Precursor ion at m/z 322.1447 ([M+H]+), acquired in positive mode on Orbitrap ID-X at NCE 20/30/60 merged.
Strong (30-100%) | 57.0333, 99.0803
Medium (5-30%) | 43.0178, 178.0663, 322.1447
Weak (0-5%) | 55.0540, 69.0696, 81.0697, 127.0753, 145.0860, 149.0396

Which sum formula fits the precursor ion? C17H21FNO4+. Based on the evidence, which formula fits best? C17H20FNO4. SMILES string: CC1(C(=O)N2CCc3cc(F)c(C(=O)O)cc3C2)CCCOC1.
